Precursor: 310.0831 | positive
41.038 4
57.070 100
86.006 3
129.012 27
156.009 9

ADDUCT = [M+H]+
FORMULA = C11H14F3N3O2S
RDBE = 5
SMILES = CC(C)(C)C(=O)NC1(C(F)(F)F)N=C2SCCN2C1=O
INSTRUMENT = Orbitrap ID-X
COLLISION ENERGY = 60% (normalized)
